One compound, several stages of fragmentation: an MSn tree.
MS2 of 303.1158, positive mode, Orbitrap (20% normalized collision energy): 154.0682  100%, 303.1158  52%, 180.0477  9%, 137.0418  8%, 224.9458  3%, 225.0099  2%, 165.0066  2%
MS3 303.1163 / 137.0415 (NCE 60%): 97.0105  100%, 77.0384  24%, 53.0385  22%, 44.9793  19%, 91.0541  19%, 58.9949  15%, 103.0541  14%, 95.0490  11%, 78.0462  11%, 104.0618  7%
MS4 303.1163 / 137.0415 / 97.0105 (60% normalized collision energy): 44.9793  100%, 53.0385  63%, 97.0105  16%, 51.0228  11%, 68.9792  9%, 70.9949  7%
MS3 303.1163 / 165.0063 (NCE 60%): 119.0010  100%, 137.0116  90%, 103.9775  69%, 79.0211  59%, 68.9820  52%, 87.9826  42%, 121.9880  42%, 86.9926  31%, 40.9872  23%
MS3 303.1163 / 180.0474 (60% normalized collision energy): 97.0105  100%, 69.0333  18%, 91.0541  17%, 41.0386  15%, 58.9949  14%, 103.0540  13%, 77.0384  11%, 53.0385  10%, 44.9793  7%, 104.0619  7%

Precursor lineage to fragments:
C16H19N2O2S+, minus C8H10N2O2 gives C8H9S+, minus C3H4 gives C5H5S+
C16H19N2O2S+, minus C7H9NO gives C9H10NOS+
In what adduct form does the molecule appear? [M+H]+. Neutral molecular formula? C16H18N2O2S. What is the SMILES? C1CN(C(=O)Nc2cccc(OC)c2)CC1c1cccs1.
